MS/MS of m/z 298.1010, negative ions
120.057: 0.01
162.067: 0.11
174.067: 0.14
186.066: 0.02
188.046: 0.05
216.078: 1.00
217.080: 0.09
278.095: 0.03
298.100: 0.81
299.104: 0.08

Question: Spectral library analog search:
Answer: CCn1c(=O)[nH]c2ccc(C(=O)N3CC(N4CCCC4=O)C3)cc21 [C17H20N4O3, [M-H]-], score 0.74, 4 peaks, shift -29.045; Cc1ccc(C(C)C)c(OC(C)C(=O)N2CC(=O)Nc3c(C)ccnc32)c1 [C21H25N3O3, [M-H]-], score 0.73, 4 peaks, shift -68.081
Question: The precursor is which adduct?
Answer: [M-H]-
Question: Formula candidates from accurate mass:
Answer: C13H15F2N3O3 (+0.4 ppm), C8H21N5O3S2 (-1.0 ppm), C11H17F4N3S (+1.2 ppm), C11H15ClFN7 (+7.1 ppm), C11H14F5N3O (+8.6 ppm); 33 CHNOPSFCl formulas within 10 ppm
Question: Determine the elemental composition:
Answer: C13H15F2N3O3
Question: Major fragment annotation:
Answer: 216.078 C11H10N3O2-; 188.046 C9H6N3O2-; 174.067 C9H8N3O-; 162.067 C8H8N3O-
Question: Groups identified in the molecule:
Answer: amide; furan; pyrazole
Question: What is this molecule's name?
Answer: 3-(2,2-difluoroethoxy)-N-[3-(5-methylfuran-2-yl)-1H-pyrazol-5-yl]propanamide
Question: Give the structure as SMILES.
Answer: Cc1ccc(-c2cc(NC(=O)CCOCC(F)F)[nH]n2)o1
Question: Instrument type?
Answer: Bruker timsTOF Pro 2
Question: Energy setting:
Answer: 20 eV
Question: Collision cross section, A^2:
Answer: 193.5
